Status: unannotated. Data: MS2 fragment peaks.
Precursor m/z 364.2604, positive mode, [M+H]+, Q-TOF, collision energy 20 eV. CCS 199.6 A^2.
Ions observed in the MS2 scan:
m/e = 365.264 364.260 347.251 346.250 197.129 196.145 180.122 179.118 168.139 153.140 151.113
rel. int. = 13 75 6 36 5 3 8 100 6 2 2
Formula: C20H33N3O3
Smiles: C1(CNC(=O)c2cnn(CCC(C)C)c2C)CCC2(CCOCC2)C1O
Name: N-({1-hydroxy-8-oxaspiro[4.5]decan-2-yl}methyl)-5-methyl-1-(3-methylbutyl)-1H-pyrazole-4-carboxamide
